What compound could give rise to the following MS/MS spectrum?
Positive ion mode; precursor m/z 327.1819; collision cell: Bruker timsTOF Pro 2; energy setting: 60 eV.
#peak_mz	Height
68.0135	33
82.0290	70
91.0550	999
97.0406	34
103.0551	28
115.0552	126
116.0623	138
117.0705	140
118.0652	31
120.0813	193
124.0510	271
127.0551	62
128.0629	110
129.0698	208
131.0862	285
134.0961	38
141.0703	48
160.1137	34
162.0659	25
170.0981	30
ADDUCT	[M+H]+
PRECURSOR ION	C18H23N4O2+
FRAGMENTS	131.0862 C10H11+, 124.0510 C5H6N3O+, 91.0550 C7H7+
DIAGNOSTIC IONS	91.0550 = benzyl/tropylium
FORMULA	C18H22N4O2
GROUPS	lactam; aniline nitrogen; benzene ring; pyrimidine
SMILES	CCOc1cc(NCC2CC(=O)N(C)C2c2ccccc2)ncn1
